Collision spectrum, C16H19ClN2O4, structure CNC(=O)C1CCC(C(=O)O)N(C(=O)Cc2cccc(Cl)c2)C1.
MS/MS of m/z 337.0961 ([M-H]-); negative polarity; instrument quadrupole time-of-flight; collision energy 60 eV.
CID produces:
abundant (over 30%): 72.045 [C3H6NO-] / 82.066 [C5H8N-] / 110.061 [C6H8NO-] / 139.088 [C7H11N2O-] / 141.104 [C7H13N2O-] / 150.995 [C8H4ClO-] / 185.093 [C8H13N2O3-]. less abundant (5 to 30%): 83.050 [C5H7O-].
